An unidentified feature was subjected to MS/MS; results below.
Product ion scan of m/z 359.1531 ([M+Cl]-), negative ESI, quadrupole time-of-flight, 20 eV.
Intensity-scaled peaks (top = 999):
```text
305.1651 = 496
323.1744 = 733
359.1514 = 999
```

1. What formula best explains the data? C20H24N2O2
2. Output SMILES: CC(CCc1ccncc1)NC(=O)C1(O)CCc2ccccc2C1
